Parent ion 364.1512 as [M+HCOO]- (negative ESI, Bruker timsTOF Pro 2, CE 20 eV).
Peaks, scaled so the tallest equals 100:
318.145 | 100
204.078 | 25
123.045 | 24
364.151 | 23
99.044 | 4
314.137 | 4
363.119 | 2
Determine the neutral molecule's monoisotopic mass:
319.1532
What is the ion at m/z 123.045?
C7H7O2-
Identify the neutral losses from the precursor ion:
CH2O2 (formic acid from the adduct) to 318.145
Which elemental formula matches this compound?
C16H21N3O4
Present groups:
alcohol, benzene ring
Known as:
3-[(4-{[3-(hydroxymethyl)phenoxy]methyl}-1H-1,2,3-triazol-1-yl)methyl]oxan-3-ol
Structure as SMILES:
OCc1cccc(OCc2cn(CC3(O)CCCOC3)nn2)c1
